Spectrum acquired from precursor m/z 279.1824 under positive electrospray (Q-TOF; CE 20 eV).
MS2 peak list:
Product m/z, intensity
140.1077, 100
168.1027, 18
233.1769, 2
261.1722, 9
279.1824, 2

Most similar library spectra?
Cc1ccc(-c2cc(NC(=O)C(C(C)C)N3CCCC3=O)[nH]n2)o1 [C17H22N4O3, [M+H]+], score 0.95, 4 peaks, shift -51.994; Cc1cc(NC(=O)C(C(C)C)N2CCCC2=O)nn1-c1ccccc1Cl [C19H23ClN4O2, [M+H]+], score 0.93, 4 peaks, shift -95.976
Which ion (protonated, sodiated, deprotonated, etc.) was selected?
[M+H]+
Neutral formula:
C14H22N4O2
Losses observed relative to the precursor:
H2O (water) to 261.1722
Tentative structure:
Cc1cc(NC(=O)C(C(C)C)N2CCCC2=O)nn1C
